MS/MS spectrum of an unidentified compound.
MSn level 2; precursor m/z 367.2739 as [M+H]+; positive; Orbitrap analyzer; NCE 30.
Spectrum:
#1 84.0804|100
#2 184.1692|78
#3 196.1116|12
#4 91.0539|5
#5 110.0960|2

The [M+H]+ assignment implies a neutral mass of 367.2739 - 1.0073 = 366.2666 Da.
At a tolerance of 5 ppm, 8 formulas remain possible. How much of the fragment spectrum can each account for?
C14H32F2N8O -0.2 ppm, 91%
C24H34N2O -1.3 ppm, 100%
C21H35FN2O2 -4.5 ppm, 94%
Selected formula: C24H34N2O (error -1.3 ppm, RDBE 9).
Identify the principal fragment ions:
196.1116 C14H14N+, loss of C10H21NO
184.1692 C11H22NO+, loss of C13H13N
91.0539 C7H7+, loss of C17H28N2O; benzyl/tropylium
84.0804 C5H10N+, loss of C19H25NO
Putative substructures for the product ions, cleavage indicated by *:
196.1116 *CN(Cc1ccccc1)c1ccccc1
184.1692 *CC(COCC(C)C)N1CCCC1
91.0539 *Cc1ccccc1
84.0804 *C(*)N1CCCC1
Everything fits bepridil, C24H34N2O, SMILES CC(C)COCC(CN(Cc1ccccc1)c1ccccc1)N1CCCC1.
Remember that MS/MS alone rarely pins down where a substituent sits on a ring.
